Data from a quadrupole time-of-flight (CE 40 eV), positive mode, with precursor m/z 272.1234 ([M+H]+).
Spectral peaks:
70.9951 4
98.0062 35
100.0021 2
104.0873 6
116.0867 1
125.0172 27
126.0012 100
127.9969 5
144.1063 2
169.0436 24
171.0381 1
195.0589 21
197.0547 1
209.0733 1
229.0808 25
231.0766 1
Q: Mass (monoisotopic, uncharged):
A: 271.1155
Q: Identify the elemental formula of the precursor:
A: C12H19FN3OS+
Q: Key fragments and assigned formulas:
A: 229.0808 C10H14FN2OS+, 195.0589 C9H11N2OS+, 169.0436 C7H9N2OS+, 126.0012 C5H4NOS+, 125.0172 C5H5N2S+, 104.0873 C5H11FN+, 98.0062 C4H4NS+
Q: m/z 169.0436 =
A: C7H9N2OS+
Q: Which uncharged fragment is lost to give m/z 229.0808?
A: C2H5N
Q: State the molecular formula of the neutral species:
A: C12H18FN3OS
Q: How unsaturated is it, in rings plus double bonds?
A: 5
Q: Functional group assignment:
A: amide, tertiary amine, piperazine
Q: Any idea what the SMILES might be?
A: Cc1cc(C(=O)N2CCN(CCCF)CC2)ns1
